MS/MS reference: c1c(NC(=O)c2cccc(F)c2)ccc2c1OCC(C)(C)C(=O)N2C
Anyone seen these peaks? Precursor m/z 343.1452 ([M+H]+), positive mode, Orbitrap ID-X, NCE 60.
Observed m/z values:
strong (>30%): 123.024 [C7H4FO+] 258.080 [C14H11FN2O2+]
medium (5-30%): 137.047 [C7H7NO2+] 135.055 [C7H7N2O+] 257.072 [C14H10FN2O2+] 136.039 [C7H6NO2+]
weak (<5%): 273.104 [C15H14FN2O2+] 113.039
